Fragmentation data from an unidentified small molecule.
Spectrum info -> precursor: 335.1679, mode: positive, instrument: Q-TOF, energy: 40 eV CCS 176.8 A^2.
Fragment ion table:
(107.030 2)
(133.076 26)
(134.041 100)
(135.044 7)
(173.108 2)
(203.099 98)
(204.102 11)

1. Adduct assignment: [M+H]+
2. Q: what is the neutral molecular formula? C20H19FN4
3. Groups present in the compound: tertiary amine; nitrile; benzene ring; pyrrolidine; imidazole; aryl fluoride
4. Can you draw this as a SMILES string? Cc1ccc2[nH]c(C3CCCN3Cc3cccc(C#N)c3F)nc2c1
